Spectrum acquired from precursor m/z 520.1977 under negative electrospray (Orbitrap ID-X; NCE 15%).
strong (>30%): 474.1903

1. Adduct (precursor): [M+HCOO]-
2. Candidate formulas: C28H29NO6 (0.0 ppm), C16H32F2N5O7P (-2.6 ppm), C17H32ClF2N5O6 (-3.0 ppm), C23H30ClF4N3O (-3.9 ppm), C24H31ClFN5S (+4.7 ppm); 103 CHNOPSFCl formulas within 5 ppm
3. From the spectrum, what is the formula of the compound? C28H29NO6
4. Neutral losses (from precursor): CH2O2 (formic acid from the adduct) to 474.1903
5. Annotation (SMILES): COc1cc(C=Cc2ccc(NC(=O)C=Cc3cc(OC)c(OC)c(OC)c3)cc2)cc(OC)c1
6. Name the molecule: STAT3-IN-1
